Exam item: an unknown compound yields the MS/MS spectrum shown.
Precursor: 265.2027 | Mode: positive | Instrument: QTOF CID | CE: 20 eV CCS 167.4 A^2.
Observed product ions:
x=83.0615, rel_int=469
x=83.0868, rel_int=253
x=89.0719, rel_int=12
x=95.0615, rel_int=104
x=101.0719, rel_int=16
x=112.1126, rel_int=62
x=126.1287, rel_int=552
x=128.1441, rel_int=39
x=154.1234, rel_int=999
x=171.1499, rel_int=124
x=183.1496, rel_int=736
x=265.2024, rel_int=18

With [M+H]+ as the ion type, we get M = 265.2027 - 1.0073 = 264.1954.
10 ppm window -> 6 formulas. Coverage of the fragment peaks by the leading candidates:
C14H24N4O +1.6 ppm, 75%
C11H25FN4O2 -2.8 ppm, 27%
C12H29N2O2P -4.7 ppm, 24%
C7H21FN10 +7.4 ppm, 2%
C14H24N4O was retained as the molecular formula: +1.6 ppm, RDBE 5, best fragment agreement.
Can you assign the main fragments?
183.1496 C10H19N2O+, loss of C4H6N2
171.1499 C9H19N2O+, loss of C5H6N2
154.1234 C9H16NO+, loss of C5H9N3
128.1441 C8H18N+, loss of C6H7N3O
126.1287 C8H16N+, loss of C6H9N3O
112.1126 C7H14N+, loss of C7H11N3O
95.0615 C5H7N2+, loss of C9H18N2O
83.0868 C6H11+, loss of C8H14N4O
83.0615 C4H7N2+, loss of C10H18N2O
Hence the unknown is C1CCCC(N(CC)C(=O)NCc2c[nH]nc2C)C1, corresponding to C14H24N4O.
